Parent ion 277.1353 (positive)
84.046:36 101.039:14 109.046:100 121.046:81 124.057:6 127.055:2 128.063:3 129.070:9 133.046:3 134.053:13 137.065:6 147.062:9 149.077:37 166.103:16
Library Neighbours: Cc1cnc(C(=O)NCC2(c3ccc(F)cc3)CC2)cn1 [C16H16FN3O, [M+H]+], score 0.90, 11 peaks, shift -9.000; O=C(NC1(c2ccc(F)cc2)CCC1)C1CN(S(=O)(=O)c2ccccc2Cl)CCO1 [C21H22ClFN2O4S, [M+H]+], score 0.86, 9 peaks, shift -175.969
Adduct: [M+H]+
Neutral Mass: 276.1274
Formula: C15H17FN2O2
Diagnostic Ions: 109.046 = fluorobenzyl
Smiles: O=C1CCC(C(=O)NCC2(c3ccc(F)cc3)CC2)N1
Instrument: Bruker timsTOF Pro 2
Collision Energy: 40 eV
Ccs: 161.6
